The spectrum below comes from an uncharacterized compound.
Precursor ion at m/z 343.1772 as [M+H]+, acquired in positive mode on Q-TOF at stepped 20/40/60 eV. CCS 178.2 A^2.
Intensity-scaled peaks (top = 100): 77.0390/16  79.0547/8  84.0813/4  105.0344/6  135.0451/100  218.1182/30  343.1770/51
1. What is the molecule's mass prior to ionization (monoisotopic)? 342.1692
2. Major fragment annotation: 218.1182 C13H16NO2+; 135.0451 C8H7O2+; 105.0344 C7H5O+; 79.0547 C6H7+; 77.0390 C6H5+
3. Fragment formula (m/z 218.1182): C13H16NO2+
4. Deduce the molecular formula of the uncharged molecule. C18H22N4O3
5. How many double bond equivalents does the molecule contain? 10
6. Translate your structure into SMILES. CNC(=O)c1ccn(C2CCCN(Cc3cccc4c3OCO4)C2)n1
